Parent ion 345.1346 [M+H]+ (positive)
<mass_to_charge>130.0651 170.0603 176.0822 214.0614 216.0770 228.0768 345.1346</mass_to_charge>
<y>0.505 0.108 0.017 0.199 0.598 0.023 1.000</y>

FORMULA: C20H16N4O2
DIAGNOSTIC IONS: 130.0651 = indolylmethyl (quinolinium)
CLASS: Organoheterocyclic compounds > Diazanaphthalenes > Benzodiazines
SMILES: O=C1NCc2nc3ccccc3c(=O)n2C1Cc1c[nH]c2ccccc12
NAME: Glyantrypine
INSTRUMENT: Orbitrap ID-X
COLLISION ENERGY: 20% (normalized)
